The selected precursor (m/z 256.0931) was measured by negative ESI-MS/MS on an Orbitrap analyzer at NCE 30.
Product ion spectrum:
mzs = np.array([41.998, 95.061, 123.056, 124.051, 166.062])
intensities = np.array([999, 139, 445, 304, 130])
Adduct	[M-H]-
Neutral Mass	257.1012
Fragments	166.062 C7H8N3O2-; 124.051 C5H6N3O-; 123.056 C6H7N2O-; 95.061 C5H7N2-; 41.998 CNO-
Diagnostic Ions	41.998 = cyanate
Formula	C10H15N3O5
Rdbe	5
Class	Nucleosides, nucleotides, and analogues > Pyrimidine nucleosides
Smiles	Cc1cn(C2OC(CO)C(O)C2O)c(=O)nc1N
Name	5-Methylcytidine
